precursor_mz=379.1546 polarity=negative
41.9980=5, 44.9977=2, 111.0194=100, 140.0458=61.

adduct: [M+Cl]-
neutral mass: 344.1848
formula: C18H24N4O3
fragments: 111.0194 C4H3N2O2-, 41.9980 CNO-
smiles: O=C(NC(c1ccc(CC)cc1)C(C)C)N1CC2(C1)NC(=O)NC2=O
instrument: Orbitrap ID-X
collision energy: 60% (normalized)
